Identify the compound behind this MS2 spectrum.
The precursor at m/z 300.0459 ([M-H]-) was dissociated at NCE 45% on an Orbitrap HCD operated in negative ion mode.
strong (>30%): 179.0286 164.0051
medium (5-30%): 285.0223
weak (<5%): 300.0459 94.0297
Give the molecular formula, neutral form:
C14H11N3O3S
Suggested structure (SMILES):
COc1ccc2nc(Nc3ncccc3C(=O)O)sc2c1
Identified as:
2-[(6-methoxy-1,3-benzothiazol-2-yl)amino]nicotinic acid
